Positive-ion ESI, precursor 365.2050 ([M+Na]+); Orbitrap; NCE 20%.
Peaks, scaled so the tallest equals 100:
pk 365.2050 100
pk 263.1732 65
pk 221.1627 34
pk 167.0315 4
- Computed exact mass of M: 342.2155
- So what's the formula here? C17H30N2O5
- Major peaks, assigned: 263.1732 C13H24N2NaO2+, 221.1627 C11H22N2NaO+, 167.0315 C6H8NaO4+
- What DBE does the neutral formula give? 4
- Functional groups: ester; amide; epoxide
- Tentative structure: CCOC(=O)C1OC1C(=O)NC(CC(C)C)C(=O)NCCC(C)C
- Name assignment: Aloxistatin
